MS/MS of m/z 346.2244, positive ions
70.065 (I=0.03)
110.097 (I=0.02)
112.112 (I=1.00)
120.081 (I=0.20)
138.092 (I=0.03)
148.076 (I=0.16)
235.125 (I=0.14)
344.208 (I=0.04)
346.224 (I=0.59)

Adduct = [M+H]+
Formula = C18H27N5O2
Fragments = 148.076 C9H10NO+; 138.092 C8H12NO+; 120.081 C8H10N+; 112.112 C7H14N+
Smiles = CC1(C)CCN(CC(=O)N2CCN(c3ncccc3C(N)=O)CC2)C1
Instrument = Bruker timsTOF Pro 2
Collision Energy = 20/40/60 eV combined
Ccs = 180.4
